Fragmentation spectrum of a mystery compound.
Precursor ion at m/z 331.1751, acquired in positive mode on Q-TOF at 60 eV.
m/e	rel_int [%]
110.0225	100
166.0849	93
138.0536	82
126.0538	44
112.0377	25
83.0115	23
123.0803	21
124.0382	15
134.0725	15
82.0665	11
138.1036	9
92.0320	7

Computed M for [M+H]+: 331.1751 - 1.0073 = 330.1678
The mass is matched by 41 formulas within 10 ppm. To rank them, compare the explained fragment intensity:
C10H19FN10O2 +0.5 ppm, 100%
C11H23N8O2P -1.0 ppm, 100%
C15H21F3N4O +3.3 ppm, 100%
C17H22N4O3 -4.1 ppm, 100%
C12H22N6O5 +8.0 ppm, 100%
Both C15H21F3N4O and C17H22N4O3 account for the product ions equally. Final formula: C15H21F3N4O (+3.3 ppm, RDBE 6).
Here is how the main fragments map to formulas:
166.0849 C7H11F3N+, loss of C8H11N3O
138.0536 C5H7F3N+, loss of C10H15N3O
126.0538 C4H7F3N+, loss of C11H15N3O
124.0382 C4H5F3N+, loss of C11H17N3O
112.0377 C3H5F3N+, loss of C12H17N3O
110.0225 C3H3F3N+, loss of C12H19N3O
83.0115 C2H2F3+, loss of C13H20N4O
Give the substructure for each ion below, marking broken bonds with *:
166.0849 *C1CCCN(CC(F)(F)F)C1
83.0115 *CC(F)(F)F
Confirmed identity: N-[2-(dimethylamino)pyridin-3-yl]-1-(2,2,2-trifluoroethyl)piperidine-3-carboxamide, C15H21F3N4O, CN(C)c1ncccc1NC(=O)C1CCCN(CC(F)(F)F)C1
